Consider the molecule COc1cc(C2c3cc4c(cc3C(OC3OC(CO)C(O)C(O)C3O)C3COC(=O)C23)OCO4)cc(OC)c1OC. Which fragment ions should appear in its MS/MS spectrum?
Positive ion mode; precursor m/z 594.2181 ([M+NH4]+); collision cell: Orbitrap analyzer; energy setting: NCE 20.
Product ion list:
strong (>30%): 229.0500 [C13H9O4+] 397.1286 [C22H21O7+]
medium (5-30%): 169.0861 [C9H13O3+] 247.0604 [C13H11O5+]
weak (<5%): 313.1074 [C18H17O5+] 409.1135 [C19H21O10+]
